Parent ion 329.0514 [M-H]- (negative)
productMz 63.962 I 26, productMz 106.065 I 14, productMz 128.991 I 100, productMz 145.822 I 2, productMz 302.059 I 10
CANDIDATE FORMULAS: C13H5F3N8 (-0.8 ppm), C14H16ClFN2O2S (-5.5 ppm), C10H17F2N2O4PS (-8.5 ppm); 96 CHNOPSFCl formulas within 10 ppm
FORMULA: C14H16ClFN2O2S
FRAGMENTS: 128.991 C6H3ClF-; 106.065 C7H8N-; 63.962 O2S-
RDBE: 7
SMILES: N#CC(NS(=O)(=O)c1cccc(Cl)c1F)C1CCCCC1
INSTRUMENT: Bruker timsTOF Pro 2
COLLISION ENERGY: 60 eV
CCS: 171.4
